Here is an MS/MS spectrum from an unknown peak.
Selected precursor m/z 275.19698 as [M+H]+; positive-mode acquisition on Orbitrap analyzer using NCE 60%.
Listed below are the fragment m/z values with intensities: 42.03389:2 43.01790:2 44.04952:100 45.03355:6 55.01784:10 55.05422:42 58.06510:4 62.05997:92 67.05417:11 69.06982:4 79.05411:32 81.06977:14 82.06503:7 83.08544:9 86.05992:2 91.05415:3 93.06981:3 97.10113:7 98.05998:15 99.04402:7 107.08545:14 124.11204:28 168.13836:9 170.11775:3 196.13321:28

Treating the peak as [M+H]+ leaves a neutral of 275.19698 - 1.0073 = 274.1897 Da.
Filtering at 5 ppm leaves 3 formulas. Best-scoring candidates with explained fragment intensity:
C13H26N2O4 +1.6 ppm, 82%
C14H22N6 -3.3 ppm, 62%
C16H25F3 -4.1 ppm, 30%
Checked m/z 62.05997 again - fits C2H8NO+ under C13H26N2O4, nothing fits under C14H22N6.
Best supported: C13H26N2O4, mass error +1.6 ppm, RDBE 2.
Interpreting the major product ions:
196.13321 C11H18NO2+, loss of C2H9NO2
79.05411 C6H7+, loss of C7H20N2O4
62.05997 C2H8NO+, loss of C11H19NO3
55.05422 C4H7+, loss of C9H20N2O4
44.04952 C2H6N+, loss of C11H21NO4
The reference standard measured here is Adelmidrol, C13H26N2O4, OCCNC(=O)CCCCCCCC(=O)NCCO.
Compound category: Organic nitrogen compounds > Organonitrogen compounds > Amines
